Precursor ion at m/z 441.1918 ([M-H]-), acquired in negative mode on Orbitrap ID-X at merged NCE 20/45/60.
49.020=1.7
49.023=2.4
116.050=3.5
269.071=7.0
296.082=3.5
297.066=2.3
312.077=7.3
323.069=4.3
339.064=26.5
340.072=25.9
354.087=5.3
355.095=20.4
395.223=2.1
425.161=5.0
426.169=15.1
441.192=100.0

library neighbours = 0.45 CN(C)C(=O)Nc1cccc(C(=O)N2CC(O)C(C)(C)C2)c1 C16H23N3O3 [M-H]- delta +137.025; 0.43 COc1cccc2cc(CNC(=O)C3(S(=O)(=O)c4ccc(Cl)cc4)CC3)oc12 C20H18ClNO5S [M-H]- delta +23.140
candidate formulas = C22H30F3N2O2P (-1.4 ppm), C20H33F3O5S (-2.3 ppm), C16H24F2N10O3 (-2.3 ppm), C26H26N4O3 (-3.2 ppm), C23H36Cl2N2S (+3.3 ppm); 79 CHNOPSFCl formulas within 5 ppm
formula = C26H26N4O3
smiles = COc1ccc2c(c1)c(C1=C(c3c[nH]c4ccccc34)C(=O)NC1=O)cn2CCCN(C)C
